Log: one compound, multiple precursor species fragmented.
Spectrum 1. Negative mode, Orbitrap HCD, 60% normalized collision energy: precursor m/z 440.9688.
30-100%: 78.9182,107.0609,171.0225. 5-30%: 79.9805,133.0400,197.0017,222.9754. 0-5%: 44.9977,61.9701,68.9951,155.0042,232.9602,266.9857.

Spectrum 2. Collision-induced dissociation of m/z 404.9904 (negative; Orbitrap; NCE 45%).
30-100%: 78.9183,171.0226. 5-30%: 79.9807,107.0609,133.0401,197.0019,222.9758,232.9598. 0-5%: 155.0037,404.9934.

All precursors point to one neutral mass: 405.9994 from 440.9688 as [M+Cl]-, 405.9977 from 404.9904 as [M-H]-.
{"formula": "C17H15BrN2O3S", "fragments": "from the [M+Cl]- precursor, 222.9754 C10H8BrO-, 79.9805 H2NO2S-, 78.9182 Br-", "smiles": "NS(=O)(=O)c1cccc(NC(=O)C2C3Cc4c(Br)cccc4C32)c1"}
